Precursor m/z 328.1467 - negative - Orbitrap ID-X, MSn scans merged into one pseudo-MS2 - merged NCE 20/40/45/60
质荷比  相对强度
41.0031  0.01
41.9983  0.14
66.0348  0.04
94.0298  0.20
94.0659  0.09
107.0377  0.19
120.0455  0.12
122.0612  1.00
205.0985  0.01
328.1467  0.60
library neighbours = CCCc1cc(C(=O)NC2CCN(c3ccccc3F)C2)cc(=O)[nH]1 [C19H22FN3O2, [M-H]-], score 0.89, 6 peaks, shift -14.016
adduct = [M-H]-
candidate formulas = C18H20FN3O2 (+0.1 ppm), C20H24ClNO (-2.0 ppm), C13H21ClFN7 (+2.7 ppm), C12H26Cl2FN5 (-2.9 ppm), C14H29Cl2NO3 (+4.6 ppm); 21 CHNOPSFCl formulas within 5 ppm
formula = C18H20FN3O2
diagnostic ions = 41.9983 = cyanate
smiles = CCc1cc(C(=O)NC2CCN(c3ccccc3F)C2)cc(=O)[nH]1
